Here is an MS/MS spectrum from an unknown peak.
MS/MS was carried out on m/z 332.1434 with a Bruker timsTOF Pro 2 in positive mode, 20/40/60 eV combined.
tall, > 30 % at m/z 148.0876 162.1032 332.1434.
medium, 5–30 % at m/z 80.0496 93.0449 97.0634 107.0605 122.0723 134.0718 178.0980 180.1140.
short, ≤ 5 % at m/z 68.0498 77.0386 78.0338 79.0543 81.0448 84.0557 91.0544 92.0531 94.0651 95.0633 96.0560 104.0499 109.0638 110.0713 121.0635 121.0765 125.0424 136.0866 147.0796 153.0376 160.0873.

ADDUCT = [M+H]+
FORMULA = C17H21N3O2S
NAME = 3,4-dicyclopropyl-5-[(2,4-dimethylbenzenesulfonyl)methyl]-4H-1,2,4-triazole
SMILES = C1(c2nnc(CS(=O)(=O)c3ccc(C)cc3C)n2C2CC2)CC1
